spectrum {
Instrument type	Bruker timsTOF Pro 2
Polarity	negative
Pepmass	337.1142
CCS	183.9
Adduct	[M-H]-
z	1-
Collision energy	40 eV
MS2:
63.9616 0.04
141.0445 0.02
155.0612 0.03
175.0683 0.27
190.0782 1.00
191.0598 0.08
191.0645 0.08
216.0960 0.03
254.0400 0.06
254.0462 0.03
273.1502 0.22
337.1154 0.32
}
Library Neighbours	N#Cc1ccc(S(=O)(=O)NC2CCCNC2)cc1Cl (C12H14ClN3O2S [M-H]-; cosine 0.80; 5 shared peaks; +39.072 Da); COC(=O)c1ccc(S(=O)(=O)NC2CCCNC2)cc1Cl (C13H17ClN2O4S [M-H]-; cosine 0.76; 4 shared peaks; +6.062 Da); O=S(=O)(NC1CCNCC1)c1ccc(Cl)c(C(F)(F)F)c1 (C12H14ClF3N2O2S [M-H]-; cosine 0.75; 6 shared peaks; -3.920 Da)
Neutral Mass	338.1213
Formula	C15H19FN4O2S
Precursor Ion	C15H18FN4O2S-
Fragments	254.0400 C10H9FN3O2S-, 191.0645 C10H11N2S-, 175.0683 C10H8FN2-
Smiles	Cc1cnn(-c2ccc(S(=O)(=O)NC3CCCNC3)cc2F)c1
